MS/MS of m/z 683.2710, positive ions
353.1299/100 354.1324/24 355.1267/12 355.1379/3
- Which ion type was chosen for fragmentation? [2M+Na]+
- Which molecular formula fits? C18H22N2O2S
- Instrument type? Bruker timsTOF Pro 2
- Energy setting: 60 eV
- CCS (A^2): 244.9
